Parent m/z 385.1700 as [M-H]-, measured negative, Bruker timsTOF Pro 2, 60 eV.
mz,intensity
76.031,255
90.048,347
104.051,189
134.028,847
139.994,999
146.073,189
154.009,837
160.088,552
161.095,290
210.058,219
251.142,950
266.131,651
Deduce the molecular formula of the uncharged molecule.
C20H26N4O2S
Resolved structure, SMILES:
Cc1nc2c(c(NCc3ccc(S(=O)(=O)N4CCCC4)cc3)n1)CCCC2
